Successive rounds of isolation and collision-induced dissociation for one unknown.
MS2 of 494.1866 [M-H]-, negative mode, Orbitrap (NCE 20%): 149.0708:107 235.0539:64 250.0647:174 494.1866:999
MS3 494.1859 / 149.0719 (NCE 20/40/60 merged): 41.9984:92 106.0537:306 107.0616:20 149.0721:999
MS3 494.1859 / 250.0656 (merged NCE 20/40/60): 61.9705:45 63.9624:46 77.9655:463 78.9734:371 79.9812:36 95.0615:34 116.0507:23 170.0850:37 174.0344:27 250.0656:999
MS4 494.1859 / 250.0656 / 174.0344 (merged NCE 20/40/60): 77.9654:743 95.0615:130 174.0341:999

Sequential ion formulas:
C25H28N5O4S-, minus C17H19N3O3S gives C8H9N2O-
C25H28N5O4S-, minus C14H16N2O2 gives C11H12N3O2S-, minus C6H4 gives C5H8N3O2S-
Formula	C25H29N5O4S
Name	1-[(3,5-DIMETHYL-1-PHENYL-1H-PYRAZOL-4-YL)SULFONYL]-N-(4-ACETAMIDOPHENYL)PIPERIDINE-4-CARBOXAMIDE
Smiles	CC(=O)Nc1ccc(NC(=O)C2CCN(S(=O)(=O)c3c(C)nn(-c4ccccc4)c3C)CC2)cc1
